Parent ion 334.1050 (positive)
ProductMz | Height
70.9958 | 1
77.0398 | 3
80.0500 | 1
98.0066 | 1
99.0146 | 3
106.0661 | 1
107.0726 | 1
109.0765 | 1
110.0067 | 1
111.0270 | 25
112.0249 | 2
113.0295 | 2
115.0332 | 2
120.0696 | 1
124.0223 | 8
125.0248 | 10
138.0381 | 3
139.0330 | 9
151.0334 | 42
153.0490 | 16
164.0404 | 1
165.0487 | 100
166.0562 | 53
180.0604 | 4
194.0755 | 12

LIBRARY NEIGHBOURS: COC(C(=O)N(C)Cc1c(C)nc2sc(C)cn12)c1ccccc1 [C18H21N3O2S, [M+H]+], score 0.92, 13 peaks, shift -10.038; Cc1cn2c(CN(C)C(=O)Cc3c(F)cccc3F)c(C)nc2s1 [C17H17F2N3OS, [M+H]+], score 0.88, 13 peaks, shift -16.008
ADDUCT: [M+H]+
NEUTRAL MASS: 333.0970
FORMULA: C16H19N3OS2
FRAGMENTS: 166.0562 C8H10N2S+; 165.0487 C8H9N2S+; 151.0334 C7H7N2S+
GROUPS: amide; thiophene; imidazole; thiazole
SMILES: CN(Cc1c(C)nc2sc(C)cn12)C(=O)C(C)c1cccs1
INSTRUMENT: Bruker timsTOF Pro 2
COLLISION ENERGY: 60 eV
CCS: 172.7
